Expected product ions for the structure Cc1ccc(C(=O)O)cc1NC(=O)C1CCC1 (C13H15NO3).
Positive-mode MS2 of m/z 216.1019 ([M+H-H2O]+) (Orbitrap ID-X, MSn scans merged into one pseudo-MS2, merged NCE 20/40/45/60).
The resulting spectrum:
STRONG: 55.0540 [C4H7+] 216.1030
MEDIUM: 79.0540 [C6H7+] 117.0572 [C8H7N+] 160.0756 [C10H10NO+]
